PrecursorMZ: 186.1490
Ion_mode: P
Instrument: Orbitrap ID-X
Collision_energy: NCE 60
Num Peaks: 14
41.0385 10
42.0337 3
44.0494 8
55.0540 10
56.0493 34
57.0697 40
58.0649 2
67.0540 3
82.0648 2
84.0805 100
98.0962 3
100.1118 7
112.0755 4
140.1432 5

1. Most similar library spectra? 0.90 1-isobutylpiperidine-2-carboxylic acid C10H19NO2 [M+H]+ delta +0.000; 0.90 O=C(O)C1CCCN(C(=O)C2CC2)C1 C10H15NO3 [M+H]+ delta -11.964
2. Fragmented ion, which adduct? [M+H]+
3. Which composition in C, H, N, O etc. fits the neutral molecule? C10H19NO2
4. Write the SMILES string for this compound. CC(C)CN1CCCC(C(=O)O)C1
